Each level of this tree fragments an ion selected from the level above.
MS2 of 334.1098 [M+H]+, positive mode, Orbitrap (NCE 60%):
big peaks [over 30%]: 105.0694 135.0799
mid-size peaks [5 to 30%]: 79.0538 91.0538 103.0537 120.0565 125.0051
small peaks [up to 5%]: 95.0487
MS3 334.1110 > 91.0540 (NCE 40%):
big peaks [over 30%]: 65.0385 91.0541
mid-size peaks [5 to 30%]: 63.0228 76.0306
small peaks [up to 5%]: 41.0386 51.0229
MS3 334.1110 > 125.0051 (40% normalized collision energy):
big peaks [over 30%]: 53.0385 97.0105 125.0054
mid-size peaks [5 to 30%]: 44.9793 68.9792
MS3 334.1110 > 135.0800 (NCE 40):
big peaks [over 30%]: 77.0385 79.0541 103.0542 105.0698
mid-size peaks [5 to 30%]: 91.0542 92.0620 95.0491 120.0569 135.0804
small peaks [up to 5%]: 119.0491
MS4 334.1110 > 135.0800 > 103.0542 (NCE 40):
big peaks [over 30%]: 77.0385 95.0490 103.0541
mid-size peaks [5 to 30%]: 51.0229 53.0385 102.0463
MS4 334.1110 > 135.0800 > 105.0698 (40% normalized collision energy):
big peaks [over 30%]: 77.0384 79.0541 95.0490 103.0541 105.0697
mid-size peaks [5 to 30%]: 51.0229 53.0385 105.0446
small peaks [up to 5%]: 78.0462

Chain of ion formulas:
C17H20NO4S+ -(C10H13NO4S)-> C7H7+
C17H20NO4S+ -(C11H15NO3)-> C6H5OS+
C17H20NO4S+ -(C8H9NO3S)-> C9H11O+ -(CH4O)-> C8H7+
C17H20NO4S+ -(C8H9NO3S)-> C9H11O+ -(CH2O)-> C8H9+
Give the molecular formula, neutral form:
C17H19NO4S
Write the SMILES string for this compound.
COc1ccc(C(C)NC(=O)COC(=O)c2sccc2C)cc1
